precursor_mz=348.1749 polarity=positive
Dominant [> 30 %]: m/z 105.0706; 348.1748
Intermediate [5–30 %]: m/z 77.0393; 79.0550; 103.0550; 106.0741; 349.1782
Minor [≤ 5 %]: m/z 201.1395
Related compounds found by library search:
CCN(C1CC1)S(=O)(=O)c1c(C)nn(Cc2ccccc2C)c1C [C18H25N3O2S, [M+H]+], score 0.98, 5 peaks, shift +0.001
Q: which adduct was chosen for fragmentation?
[M+H]+
State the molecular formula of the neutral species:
C18H25N3O2S
Molecular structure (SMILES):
CCN(C1CC1)S(=O)(=O)c1c(C)nn(Cc2cccc(C)c2)c1C
State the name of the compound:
N-cyclopropyl-N-ethyl-3,5-dimethyl-1-[(3-methylphenyl)methyl]-1H-pyrazole-4-sulfonamide
Instrument:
Bruker timsTOF Pro 2
Which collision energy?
stepped 20/40/60 eV
CCS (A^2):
182.7
